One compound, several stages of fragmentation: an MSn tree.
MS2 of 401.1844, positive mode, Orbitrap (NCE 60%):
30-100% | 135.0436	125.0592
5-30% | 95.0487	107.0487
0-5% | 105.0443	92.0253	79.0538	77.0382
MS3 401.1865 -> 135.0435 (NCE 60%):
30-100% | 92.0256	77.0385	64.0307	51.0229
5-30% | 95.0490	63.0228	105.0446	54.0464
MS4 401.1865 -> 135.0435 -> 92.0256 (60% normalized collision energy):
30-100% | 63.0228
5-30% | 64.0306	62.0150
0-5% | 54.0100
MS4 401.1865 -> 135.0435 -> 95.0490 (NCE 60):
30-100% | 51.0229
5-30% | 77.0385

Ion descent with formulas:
C25H25N2O3+ -(C17H18N2O)-> C8H7O2+ -(C2H3O)-> C6H4O+
C25H25N2O3+ -(C17H18N2O)-> C8H7O2+ -(C2O)-> C6H7O+
{"adduct": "[M+H]+", "formula": "C25H24N2O3", "name": "N-[2-(1H-indol-3-yl)-2-(4-methoxyphenyl)ethyl]-3-methoxybenzamide", "smiles": "COc1ccc(C(CNC(=O)c2cccc(OC)c2)c2c[nH]c3ccccc23)cc1"}
